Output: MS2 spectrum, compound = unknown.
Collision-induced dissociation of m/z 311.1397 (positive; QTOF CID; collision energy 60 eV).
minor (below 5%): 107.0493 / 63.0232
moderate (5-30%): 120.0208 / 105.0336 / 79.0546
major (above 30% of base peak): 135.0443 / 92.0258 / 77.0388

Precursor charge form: [M+H]+
Elemental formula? C18H18N2O3
Report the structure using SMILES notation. COc1ccccc1C(=O)N1CC(C)C(=O)Nc2ccccc21
